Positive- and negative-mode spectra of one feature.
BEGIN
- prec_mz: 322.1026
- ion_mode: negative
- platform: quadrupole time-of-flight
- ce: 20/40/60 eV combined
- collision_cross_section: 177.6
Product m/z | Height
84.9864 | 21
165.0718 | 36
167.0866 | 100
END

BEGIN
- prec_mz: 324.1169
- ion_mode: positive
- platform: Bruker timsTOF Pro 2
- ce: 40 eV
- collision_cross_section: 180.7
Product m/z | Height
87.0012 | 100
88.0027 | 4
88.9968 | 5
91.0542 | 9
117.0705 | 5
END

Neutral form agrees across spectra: 323.1099 from 322.1026 as [M-H]-; 323.1096 from 324.1169 as [M+H]+.
Question: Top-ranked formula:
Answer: C18H17N3OS
Question: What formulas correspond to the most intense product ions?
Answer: from the [M+H]+ precursor, 117.0705 C9H9+, 91.0542 C7H7+, 87.0012 C2H3N2S+
Question: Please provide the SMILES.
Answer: CC(NC(=O)c1cnns1)C(c1ccccc1)c1ccccc1
